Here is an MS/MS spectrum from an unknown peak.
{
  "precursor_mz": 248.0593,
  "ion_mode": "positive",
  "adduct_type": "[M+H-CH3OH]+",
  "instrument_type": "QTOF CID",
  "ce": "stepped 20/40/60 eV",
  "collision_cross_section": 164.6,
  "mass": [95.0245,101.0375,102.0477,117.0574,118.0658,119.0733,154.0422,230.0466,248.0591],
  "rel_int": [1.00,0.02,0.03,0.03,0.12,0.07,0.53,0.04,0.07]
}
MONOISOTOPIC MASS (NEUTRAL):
279.0775
Precursor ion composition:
C12H11ClN3O+
Which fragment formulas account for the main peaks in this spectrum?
230.0466 C12H9ClN3+, 154.0422 C8H9ClN+, 119.0733 C8H9N+, 118.0658 C8H8N+, 95.0245 C4H3N2O+
Determine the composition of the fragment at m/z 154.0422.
C8H9ClN+
List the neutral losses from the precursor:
H2O (water) to 230.0466
Deduce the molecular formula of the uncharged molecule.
C13H14ClN3O2
From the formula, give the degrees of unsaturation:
8
Can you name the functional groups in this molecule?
amide, methoxy, benzene ring, imidazole, aryl chloride
Translate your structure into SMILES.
COC(CNC(=O)c1cnc[nH]1)c1cccc(Cl)c1
